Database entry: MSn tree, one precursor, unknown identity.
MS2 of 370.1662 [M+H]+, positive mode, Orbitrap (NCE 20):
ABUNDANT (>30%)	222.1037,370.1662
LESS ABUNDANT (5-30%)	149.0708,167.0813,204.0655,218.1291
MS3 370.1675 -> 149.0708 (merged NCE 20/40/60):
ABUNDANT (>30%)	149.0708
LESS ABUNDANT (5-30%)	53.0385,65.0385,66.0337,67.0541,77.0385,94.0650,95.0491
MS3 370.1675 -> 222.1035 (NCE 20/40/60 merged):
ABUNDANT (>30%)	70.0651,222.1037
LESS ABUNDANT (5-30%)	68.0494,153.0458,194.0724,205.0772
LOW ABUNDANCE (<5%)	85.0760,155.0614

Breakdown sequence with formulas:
C19H21FN5O2+ -(C11H12FN3O)-> C8H9N2O+
C19H21FN5O2+ -(C8H8N2O)-> C11H13FN3O+
- Composition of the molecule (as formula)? C19H20FN5O2
- Output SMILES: O=C(c1n[nH]c2c1CCCC2)N1CCC(Nc2nc3c(F)cccc3o2)C1
